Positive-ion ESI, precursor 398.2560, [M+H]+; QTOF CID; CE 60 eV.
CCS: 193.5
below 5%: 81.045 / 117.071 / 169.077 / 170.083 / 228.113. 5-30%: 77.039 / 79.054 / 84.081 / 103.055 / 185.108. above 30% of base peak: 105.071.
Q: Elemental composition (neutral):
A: C22H31N5O2
Q: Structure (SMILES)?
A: O=C(NCc1nccn1CCc1ccccc1)N1CCCC1CN1CCOCC1
Q: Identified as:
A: (2S)-2-[(morpholin-4-yl)methyl]-N-{[1-(2-phenylethyl)-1H-imidazol-2-yl]methyl}pyrrolidine-1-carboxamide
